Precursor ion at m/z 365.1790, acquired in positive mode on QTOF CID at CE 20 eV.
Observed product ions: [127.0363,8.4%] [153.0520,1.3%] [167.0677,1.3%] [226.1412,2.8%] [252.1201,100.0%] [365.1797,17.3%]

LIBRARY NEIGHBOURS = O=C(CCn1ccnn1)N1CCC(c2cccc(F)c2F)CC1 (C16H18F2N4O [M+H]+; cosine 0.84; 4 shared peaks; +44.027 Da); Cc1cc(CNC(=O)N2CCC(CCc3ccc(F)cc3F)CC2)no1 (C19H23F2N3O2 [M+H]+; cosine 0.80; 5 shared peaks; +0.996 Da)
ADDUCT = [M+H]+
CANDIDATE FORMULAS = C18H22F2N4O2 (+1.8 ppm), C13H22F6N4O (+5.3 ppm), C17H24N4O5 (-8.1 ppm); 66 CHNOPSFCl formulas within 10 ppm
FORMULA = C18H22F2N4O2
NAME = 4-[2-(2,4-difluorophenyl)ethyl]-N-[(5-methyl-1,2,4-oxadiazol-3-yl)methyl]piperidine-1-carboxamide
SMILES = Cc1nc(CNC(=O)N2CCC(CCc3ccc(F)cc3F)CC2)no1
